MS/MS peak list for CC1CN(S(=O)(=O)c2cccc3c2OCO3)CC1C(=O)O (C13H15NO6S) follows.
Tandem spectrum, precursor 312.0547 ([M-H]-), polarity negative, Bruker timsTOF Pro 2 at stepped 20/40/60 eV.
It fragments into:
|m/z|I(rel)|Annotation|
|---|---|---|
|91.019|23|C6H3O-|
|121.029|9|C7H5O2-|
|123.008|4||
|184.991|23|C7H5O4S-|
|200.002|4|C7H6NO4S-|
|238.055|5|C11H12NO3S-|
|268.066|100|C12H14NO4S-|
|312.055|27|C13H14NO6S-|
CCS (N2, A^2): 161.7
